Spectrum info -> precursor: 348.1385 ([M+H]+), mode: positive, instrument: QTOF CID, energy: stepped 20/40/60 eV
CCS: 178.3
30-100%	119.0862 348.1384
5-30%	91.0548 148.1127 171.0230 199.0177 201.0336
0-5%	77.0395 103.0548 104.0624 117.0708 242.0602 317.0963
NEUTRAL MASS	347.1304
PRECURSOR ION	C17H22N3O3S+
FRAGMENTS	317.0963 C16H17N2O3S+; 148.1127 C10H14N+; 119.0862 C9H11+; 117.0708 C9H9+; 103.0548 C8H7+; 91.0548 C7H7+
DIAGNOSTIC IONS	91.0548 = benzyl/tropylium; 77.0395 = phenyl
FORMULA	C17H21N3O3S
SMILES	c1ccc(CN(C)C(=O)c2cc(S(N)(=O)=O)cnc2C)c(C)c1C
